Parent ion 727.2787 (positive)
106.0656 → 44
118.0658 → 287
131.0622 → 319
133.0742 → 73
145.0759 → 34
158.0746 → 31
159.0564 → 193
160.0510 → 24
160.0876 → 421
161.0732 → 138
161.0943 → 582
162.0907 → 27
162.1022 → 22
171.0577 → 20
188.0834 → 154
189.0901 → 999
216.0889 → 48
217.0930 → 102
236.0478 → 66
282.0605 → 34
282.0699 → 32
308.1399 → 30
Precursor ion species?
[2M+H]+
Proposed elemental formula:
C16H21N5O3S
Top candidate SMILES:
O=C(Cn1cnnn1)Nc1cccc(CS(=O)(=O)C2CCCCC2)c1
Instrument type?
Bruker timsTOF Pro 2
Which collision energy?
60 eV
CCS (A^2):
263.0
